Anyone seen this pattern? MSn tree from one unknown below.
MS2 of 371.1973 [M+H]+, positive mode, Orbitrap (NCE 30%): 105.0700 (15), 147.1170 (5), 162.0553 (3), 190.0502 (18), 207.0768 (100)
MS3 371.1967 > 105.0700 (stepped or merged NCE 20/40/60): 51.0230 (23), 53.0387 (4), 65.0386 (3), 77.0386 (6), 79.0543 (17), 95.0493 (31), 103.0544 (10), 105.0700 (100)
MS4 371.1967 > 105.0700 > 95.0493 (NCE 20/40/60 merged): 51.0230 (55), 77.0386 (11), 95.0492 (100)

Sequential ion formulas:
C21H27N2O4+ -(C13H18N2O4)-> C8H9+
Formula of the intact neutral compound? C21H26N2O4
Compound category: Benzoxazinones
Best-matching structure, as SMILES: c1cccc(CC(C)(C)NCC(O)c2ccc(O)c3c2OCC(=O)N3)c1C
